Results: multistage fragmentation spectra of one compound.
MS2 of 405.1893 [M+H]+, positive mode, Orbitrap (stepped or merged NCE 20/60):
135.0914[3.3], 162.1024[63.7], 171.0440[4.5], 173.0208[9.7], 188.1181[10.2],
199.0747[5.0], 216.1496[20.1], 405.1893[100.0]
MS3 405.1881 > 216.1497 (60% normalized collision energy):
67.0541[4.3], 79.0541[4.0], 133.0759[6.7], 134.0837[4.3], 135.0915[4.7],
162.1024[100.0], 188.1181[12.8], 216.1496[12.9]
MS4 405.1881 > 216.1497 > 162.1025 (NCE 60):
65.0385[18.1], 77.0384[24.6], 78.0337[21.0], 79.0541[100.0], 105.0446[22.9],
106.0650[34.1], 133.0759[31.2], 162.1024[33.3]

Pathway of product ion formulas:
C21H24F3N4O+ -(C8H6F3NO)-> C13H18N3+ -(C4H6)-> C9H12N3+
1. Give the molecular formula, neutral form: C21H23F3N4O
2. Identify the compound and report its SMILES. c1(C(F)(F)F)cccc(C(=O)NC2CCN(c3cc4c(nn3)CCCC4)CC2)c1
